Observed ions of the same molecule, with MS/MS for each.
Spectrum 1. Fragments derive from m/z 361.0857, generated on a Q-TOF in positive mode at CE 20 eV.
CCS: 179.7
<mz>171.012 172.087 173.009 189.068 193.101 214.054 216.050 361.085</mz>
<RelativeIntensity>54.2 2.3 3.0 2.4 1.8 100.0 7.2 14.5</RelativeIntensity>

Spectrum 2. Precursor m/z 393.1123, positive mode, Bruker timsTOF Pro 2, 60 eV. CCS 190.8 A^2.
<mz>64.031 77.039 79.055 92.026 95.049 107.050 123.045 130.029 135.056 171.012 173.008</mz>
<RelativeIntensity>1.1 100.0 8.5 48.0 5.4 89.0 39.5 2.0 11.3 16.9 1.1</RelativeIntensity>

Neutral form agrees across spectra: 392.1046 from 361.0857 as [M+H-CH3OH]+, 392.1050 from 393.1123 as [M+H]+.
{"formula": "C18H20N2O6S", "fragments": "from the [M+H]+ precursor, 171.012 C7H7O3S+, 123.045 C7H7O2+, 107.050 C7H7O+, 92.026 C6H4O+, 77.039 C6H5+", "smiles": "COC(=O)c1ccccc1NC(=O)CN(C)S(=O)(=O)c1ccc(OC)cc1"}
